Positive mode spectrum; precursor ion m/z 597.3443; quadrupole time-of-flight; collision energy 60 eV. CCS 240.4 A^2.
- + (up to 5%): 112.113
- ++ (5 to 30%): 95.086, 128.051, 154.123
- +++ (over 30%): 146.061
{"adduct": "[2M+H]+", "neutral_mass": "298.1681", "formula": "C18H22N2O2", "smiles": "O=C1CC(CC(=O)NC2CC3(CCC3)C2)c2ccccc2N1"}
